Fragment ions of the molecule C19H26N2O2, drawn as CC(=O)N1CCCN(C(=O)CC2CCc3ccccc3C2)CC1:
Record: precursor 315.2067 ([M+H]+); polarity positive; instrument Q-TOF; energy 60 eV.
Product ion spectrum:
Faint [0-5%]: 84.0817 [C5H10N+],91.0547 [C7H7+],115.0550 [C9H7+],117.0700 [C9H9+] | Moderate [5-30%]: 100.0761 [C5H10NO+],101.1079 [C5H13N2+],127.0547 [C10H7+] | Intense [30-100%]: 128.0625 [C10H8+],129.0703 [C10H9+]
CCS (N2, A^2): 172.4
